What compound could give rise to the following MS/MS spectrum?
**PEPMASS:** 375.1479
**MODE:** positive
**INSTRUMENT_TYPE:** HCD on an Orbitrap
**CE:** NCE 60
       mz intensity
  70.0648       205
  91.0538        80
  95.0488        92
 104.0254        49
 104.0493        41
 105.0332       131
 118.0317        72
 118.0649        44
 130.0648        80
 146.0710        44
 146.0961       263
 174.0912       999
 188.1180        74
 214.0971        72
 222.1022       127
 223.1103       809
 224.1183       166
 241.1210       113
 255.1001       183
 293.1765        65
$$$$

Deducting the [M+H]+ adduct from the precursor gives 375.1479 - 1.0073 = 374.1406 Da.
We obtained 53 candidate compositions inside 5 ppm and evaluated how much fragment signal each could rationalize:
C12H23N8O2PS +1.1 ppm, 98%
C18H22N4O3S -1.7 ppm, 98%
C16H16F2N8O -2.4 ppm, 91%
C11H19FN10O2S +2.4 ppm, 91%
Tie-break: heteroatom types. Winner C18H22N4O3S (-1.7 ppm, RDBE 10); runner-up C12H23N8O2PS needs more element kinds.
Fragment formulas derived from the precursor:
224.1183 C14H14N3+, loss of C4H9NO3S
222.1022 C14H12N3+, loss of C4H11NO3S
214.0971 C12H12N3O+, loss of C6H11NO2S
146.0710 C8H8N3+, loss of C10H15NO3S
118.0317 C4H8NOS+, loss of C14H15N3O2
105.0332 C7H5O+, loss of C11H18N4O2S; benzoyl
104.0493 C7H6N+, loss of C11H17N3O3S
70.0648 C4H8N+, loss of C14H15N3O3S; pyrrolinium (proline/pyrrolidine immonium)
Substructures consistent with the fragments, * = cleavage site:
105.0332 *C(=O)c1ccc(*)cc1
70.0648 *N1CCCC1
Note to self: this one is Cc1c(NC(=O)c2ccc(S(=O)(=O)N3CCCC3)cc2)n[nH]c1C1CC1, C18H22N4O3S.
